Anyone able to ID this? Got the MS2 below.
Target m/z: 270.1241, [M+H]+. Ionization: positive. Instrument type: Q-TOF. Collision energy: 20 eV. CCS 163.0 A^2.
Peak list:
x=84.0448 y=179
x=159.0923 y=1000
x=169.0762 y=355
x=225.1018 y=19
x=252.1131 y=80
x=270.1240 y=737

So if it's [M+H]+, the molecule itself is 270.1241 - 1.0073 = 269.1168 Da.
My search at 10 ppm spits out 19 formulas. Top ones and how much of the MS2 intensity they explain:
C7H17ClFN7O +0.4 ppm, 78%
C15H15N3O2 +1.5 ppm, 100%
C8H12FN9O +7.2 ppm, 100%
Rather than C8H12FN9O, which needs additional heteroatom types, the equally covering C15H15N3O2 is selected (+1.5 ppm, RDBE 10).
How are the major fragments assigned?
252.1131 C15H14N3O+, loss of water (H2O)
169.0762 C11H9N2+, loss of C4H7NO2
159.0923 C10H11N2+, loss of C5H5NO2
84.0448 C4H6NO+, loss of C11H10N2O
Best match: Cc1cc(NC(=O)C2CCC(=O)N2)c2ncccc2c1 [C15H15N3O2]
